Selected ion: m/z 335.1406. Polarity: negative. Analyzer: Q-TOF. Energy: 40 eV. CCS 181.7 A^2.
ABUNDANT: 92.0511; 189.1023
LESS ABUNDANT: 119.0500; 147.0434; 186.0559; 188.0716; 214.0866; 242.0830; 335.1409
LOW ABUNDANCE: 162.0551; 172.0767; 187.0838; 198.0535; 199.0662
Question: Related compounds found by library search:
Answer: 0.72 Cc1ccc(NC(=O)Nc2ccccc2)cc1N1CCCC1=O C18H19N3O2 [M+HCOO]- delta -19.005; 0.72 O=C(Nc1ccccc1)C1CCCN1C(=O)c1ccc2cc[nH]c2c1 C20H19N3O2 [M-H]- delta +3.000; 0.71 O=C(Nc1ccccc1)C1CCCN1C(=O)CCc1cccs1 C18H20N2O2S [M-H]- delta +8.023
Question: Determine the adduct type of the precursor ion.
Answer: [M-H]-
Question: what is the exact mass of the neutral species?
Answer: 336.1474
Question: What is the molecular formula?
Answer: C20H20N2O3
Question: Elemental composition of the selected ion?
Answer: C20H19N2O3-
Question: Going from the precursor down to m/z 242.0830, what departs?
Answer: C6H7N
Question: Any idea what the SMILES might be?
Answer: O=C(Nc1ccccc1)C1CCCN1C(=O)c1ccc2c(c1)CCO2
